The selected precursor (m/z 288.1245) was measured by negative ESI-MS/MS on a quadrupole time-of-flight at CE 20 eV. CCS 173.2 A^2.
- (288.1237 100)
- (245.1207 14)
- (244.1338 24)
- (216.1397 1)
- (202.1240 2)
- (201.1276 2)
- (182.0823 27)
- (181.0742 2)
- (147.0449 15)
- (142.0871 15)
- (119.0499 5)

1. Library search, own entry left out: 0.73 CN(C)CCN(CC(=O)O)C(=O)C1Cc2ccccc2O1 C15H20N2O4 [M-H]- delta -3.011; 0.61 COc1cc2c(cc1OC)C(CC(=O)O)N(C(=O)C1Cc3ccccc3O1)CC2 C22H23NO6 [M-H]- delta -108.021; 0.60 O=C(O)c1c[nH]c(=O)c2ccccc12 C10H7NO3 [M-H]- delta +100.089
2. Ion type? [M-H]-
3. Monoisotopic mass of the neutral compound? 289.1314
4. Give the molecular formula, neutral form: C16H19NO4
5. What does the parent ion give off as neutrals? CO2 (carbon dioxide) to 244.1338
6. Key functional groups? carboxylic acid, amide, benzene ring
7. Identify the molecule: 1-(2,3-dihydro-1-benzofuran-2-amido)cyclohexane-1-carboxylic acid
8. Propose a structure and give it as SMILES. O=C(NC1(C(=O)O)CCCCC1)C1Cc2ccccc2O1
